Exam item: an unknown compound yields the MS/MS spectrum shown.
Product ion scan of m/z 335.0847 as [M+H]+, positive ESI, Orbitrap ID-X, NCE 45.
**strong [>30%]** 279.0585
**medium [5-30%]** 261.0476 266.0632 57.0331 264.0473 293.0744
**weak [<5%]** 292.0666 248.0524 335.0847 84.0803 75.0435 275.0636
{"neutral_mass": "334.0776", "precursor_ion": "C19H15N2O2S+", "fragments": "279.0585 C16H11N2OS+; 266.0632 C16H12NOS+; 261.0476 C16H9N2S+", "formula": "C19H14N2O2S", "rdbe": "14", "groups": "ketone; nitrile; benzene ring; pyridine; thiophene", "smiles": "c1ccccc1-c1cc(-c2cccs2)c(C#N)c(OCC(C)=O)n1"}
